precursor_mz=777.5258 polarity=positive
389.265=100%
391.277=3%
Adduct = [2M+H]+
Formula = C20H32N6O2
Instrument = Bruker timsTOF Pro 2
Collision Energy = 20 eV
Ccs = 277.4
